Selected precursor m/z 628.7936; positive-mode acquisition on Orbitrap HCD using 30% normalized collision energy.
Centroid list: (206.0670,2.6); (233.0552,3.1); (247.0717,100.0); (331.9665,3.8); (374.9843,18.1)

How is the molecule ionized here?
[M+H]+
State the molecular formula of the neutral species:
C12H11I3N2O4
Compound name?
Metrizoic acid
Best-matching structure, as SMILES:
CC(=O)Nc1c(I)c(C(=O)O)c(I)c(N(C)C(C)=O)c1I
